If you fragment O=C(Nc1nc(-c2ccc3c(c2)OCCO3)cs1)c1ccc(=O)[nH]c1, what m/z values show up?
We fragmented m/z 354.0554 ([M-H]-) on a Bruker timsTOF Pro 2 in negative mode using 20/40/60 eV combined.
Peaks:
Peak        Product m/z Rel. Int.   Annotation
1           94.0298     20          C5H4NO-
2           119.0251    9           C6H3N2O-
3           146.0248    4
4           162.0305    14
5           172.0269    3
6           177.0129    12          C8H5N2OS-
7           205.0078    24          C9H5N2O2S-
8           233.0394    10          C11H9N2O2S-
9           255.0242    3
10          298.0294    7           C14H8N3O3S-
11          326.0240    6           C15H8N3O4S-
12          354.0556    100         C17H12N3O4S-
Ion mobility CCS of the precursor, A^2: 189.5
